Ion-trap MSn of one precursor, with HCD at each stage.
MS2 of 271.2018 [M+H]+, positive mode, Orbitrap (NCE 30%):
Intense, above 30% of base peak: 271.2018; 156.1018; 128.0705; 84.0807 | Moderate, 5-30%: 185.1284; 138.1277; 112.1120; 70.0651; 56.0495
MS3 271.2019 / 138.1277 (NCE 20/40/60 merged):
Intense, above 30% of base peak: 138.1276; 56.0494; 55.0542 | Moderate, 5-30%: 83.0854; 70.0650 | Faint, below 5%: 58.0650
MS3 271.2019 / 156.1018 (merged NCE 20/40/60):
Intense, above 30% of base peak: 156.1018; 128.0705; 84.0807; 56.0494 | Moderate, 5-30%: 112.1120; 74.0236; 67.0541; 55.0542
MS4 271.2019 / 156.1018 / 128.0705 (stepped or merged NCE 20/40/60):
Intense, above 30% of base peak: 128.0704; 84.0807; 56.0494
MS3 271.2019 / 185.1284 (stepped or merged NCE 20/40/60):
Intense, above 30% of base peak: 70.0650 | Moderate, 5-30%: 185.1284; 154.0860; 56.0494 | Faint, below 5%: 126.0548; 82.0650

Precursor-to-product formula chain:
C14H27N2O3+, minus C5H11NO3 gives C9H16N+
C14H27N2O3+, minus C6H13NO gives C8H14NO2+, minus C2H4 gives C6H10NO2+
C14H27N2O3+, minus C5H10O gives C9H17N2O2+
Question: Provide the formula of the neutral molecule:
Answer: C14H26N2O3
Question: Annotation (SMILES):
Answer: CCOC(=O)N1CCC(NCC2CCCC2O)CC1
